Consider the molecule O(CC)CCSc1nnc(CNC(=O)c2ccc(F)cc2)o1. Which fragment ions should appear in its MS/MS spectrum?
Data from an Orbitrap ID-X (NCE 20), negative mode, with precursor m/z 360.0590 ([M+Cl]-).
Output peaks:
[41.9981,999]
[173.0385,425]
[324.0817,971]
